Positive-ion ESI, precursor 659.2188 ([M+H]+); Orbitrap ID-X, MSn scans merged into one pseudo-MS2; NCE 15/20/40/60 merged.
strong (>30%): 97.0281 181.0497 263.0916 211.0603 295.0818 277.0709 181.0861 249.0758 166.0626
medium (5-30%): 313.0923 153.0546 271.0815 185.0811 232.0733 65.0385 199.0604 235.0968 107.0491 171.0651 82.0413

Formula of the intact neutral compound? C29H38O17
Canonical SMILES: COc1cc(C(=O)OCC2(O)COC(OCC3OC(Oc4c(OC)cc(CO)cc4OC)C(O)C(O)C3O)C2O)cc(OC)c1O
